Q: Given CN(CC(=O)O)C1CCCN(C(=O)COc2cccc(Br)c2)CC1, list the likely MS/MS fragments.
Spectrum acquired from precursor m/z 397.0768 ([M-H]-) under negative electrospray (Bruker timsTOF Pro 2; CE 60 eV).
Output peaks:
{"peak_list": {"78.919": [100, "Br-"], "170.945": [69, "C6H4BrO-"], "172.949": 11, "185.130": [19, "C9H17N2O2-"]}}
Collision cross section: 185.8
